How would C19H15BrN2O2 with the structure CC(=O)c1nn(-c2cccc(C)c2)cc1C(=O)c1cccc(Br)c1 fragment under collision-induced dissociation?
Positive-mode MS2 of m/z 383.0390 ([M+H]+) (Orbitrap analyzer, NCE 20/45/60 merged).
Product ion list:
strong (>30%): 185.071 [C11H9N2O+] 227.081 [C13H11N2O2+] 383.039 [C19H16BrN2O2+]
medium (5-30%): 43.018 [C2H3O+] 118.065 130.005 182.944 [C7H4BrO+] 285.102 [C19H13N2O+] 286.110 [C19H14N2O+]
weak (<5%): 172.960 271.086 [C18H11N2O+]
